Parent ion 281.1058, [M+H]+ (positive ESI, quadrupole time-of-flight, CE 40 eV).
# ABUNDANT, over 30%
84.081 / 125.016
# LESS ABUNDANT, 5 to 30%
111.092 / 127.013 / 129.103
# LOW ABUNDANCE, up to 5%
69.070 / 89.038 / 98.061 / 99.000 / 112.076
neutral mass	280.0979
candidate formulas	C14H17ClN2O2 (+2.4 ppm), C12H22ClO3P (-3.5 ppm), C13H22Cl2O2 (-4.1 ppm); 32 CHNOPSFCl formulas within 10 ppm
formula	C14H17ClN2O2
fragments	129.103 C6H13N2O+; 125.016 C7H6Cl+; 84.081 C5H10N+
diagnostic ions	125.016 = chlorobenzyl, 84.081 = tetrahydropyridinium (piperidine type)
smiles	CC1CCNC(=O)C1NC(=O)Cc1cccc(Cl)c1
